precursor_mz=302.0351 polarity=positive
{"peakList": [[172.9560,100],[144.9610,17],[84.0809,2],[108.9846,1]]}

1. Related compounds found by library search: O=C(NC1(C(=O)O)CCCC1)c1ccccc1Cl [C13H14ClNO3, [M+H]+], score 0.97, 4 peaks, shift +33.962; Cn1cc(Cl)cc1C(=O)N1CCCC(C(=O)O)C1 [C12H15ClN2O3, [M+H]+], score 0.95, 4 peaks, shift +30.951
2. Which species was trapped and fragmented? [M+H]+
3. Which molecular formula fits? C13H13Cl2NO3
4. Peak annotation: 172.9560 C7H3Cl2O+; 144.9610 C6H3Cl2+
5. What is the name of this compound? 1-(2,5-dichlorobenzamido)cyclopentane-1-carboxylic acid
6. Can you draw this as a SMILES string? O=C(NC1(C(=O)O)CCCC1)c1cc(Cl)ccc1Cl
7. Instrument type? Bruker timsTOF Pro 2
8. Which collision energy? 40 eV
9. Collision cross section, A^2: 160.9
